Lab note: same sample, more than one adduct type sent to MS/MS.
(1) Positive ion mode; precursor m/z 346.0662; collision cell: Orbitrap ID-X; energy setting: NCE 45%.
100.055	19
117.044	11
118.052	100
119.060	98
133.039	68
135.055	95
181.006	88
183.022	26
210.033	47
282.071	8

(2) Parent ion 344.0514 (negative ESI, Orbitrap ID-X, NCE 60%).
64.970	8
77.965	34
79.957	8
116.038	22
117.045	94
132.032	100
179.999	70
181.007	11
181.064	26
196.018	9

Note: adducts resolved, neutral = 345.0589 from 346.0662 as [M+H]+; 345.0587 from 344.0514 as [M-H]-.
Top-ranked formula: C13H13F2N3O4S
Annotate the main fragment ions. from the [M+H]+ precursor, 210.033 C8H8N3O2S+; 183.022 C7H7N2O2S+; 181.006 C7H5N2O2S+; 119.060 C7H7N2+; 118.052 C7H6N2+
Proposed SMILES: O=C(O)C1CN(S(=O)(=O)c2c[nH]c3ncccc23)CCC1(F)F
